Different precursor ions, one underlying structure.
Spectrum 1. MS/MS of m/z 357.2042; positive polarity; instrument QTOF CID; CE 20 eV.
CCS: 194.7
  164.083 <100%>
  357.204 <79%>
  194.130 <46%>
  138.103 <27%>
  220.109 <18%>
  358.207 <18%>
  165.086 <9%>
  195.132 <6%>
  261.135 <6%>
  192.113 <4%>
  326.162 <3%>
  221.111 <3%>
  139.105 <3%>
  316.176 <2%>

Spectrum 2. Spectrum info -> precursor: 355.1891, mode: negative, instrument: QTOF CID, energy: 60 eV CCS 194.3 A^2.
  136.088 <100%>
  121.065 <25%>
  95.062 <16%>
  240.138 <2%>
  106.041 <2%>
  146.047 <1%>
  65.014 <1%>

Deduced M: 356.1969 from 357.2042 as [M+H]+; 356.1964 from 355.1891 as [M-H]-.
FORMULA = C18H24N6O2
FRAGMENTS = from the [M-H]- precursor, 136.088 C7H10N3-; 95.062 C5H7N2-
SMILES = CCc1cc(NC(=O)C2CC(=O)N(C)C2c2cnn(C)c2C)nc(C)n1
